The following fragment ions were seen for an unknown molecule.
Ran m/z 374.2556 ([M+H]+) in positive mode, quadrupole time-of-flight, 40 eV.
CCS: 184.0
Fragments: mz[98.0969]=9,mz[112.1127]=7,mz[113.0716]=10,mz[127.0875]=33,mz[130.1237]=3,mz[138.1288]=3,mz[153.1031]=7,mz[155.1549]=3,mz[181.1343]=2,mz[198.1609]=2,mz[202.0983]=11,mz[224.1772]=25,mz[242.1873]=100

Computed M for [M+H]+: 374.2556 - 1.0073 = 373.2483
Neutral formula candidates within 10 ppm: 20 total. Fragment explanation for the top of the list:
C20H31N5O2 +1.5 ppm, 100%
C15H32ClN9 +3.8 ppm, 100%
C15H29F2N9 -8.2 ppm, 100%
While C20H31N5O2 and C15H32ClN9 explain an equal share of the peaks, the assignment goes to C20H31N5O2 (+1.5 ppm, RDBE 8).
Here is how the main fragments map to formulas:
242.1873 C12H24N3O2+, loss of C8H8N2
224.1772 C12H22N3O+, loss of C8H10N2O
202.0983 C11H12N3O+, loss of C9H20N2O
127.0875 C6H11N2O+, loss of C14H21N3O
113.0716 C5H9N2O+, loss of C15H23N3O
Fragmentation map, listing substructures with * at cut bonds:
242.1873 *CCNC(=O)N1CCN(CC(C)(C)O)C(C)C1
224.1772 *CCNC(=O)N1CCN(CC(*)(C)C)C(C)C1
202.0983 *C(=O)NCCn1c(C)nc2ccccc21
127.0875 *C(=O)N1CCN(*)C(C)C1
Result: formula C20H31N5O2, SMILES C1CN(C(=O)NCCn2c(C)nc3ccccc32)CC(C)N1CC(C)(C)O
